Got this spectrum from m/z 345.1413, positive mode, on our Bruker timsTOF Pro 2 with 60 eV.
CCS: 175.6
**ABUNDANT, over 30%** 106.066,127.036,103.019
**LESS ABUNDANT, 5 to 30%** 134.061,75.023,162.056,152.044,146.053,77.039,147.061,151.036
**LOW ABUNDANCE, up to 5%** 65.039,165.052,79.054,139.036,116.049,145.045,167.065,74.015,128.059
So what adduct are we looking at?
[M+H]+
Monoisotopic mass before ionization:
344.1336
Looking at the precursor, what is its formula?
C19H19F2N2O2+
Key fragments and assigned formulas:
162.056 C9H8NO2+, 152.044 C9H6F2+, 127.036 C7H5F2+, 77.039 C6H5+, 75.023 C6H3+
What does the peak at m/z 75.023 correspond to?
C6H3+
Seeing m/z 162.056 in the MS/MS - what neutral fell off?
C10H11F2N
Which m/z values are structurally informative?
77.039 = phenyl
So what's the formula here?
C19H18F2N2O2
Ring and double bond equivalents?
11
What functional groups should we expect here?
amide, benzene ring, pyrrolidine, aryl fluoride
Report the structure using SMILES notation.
CNC(=O)c1cccc(C(=O)N2CCCC2c2ccc(F)c(F)c2)c1
